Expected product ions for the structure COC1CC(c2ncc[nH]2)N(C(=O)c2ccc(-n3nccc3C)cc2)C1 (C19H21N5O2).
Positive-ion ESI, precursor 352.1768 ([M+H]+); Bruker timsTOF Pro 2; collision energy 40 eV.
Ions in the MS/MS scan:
strong (>30%): 185.0716 [C11H9N2O+]
medium (5-30%): 119.0608 [C7H7N2+] 157.0763 [C10H9N2+]
weak (<5%): 116.0497 [C8H6N+]
CCS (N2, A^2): 191.9
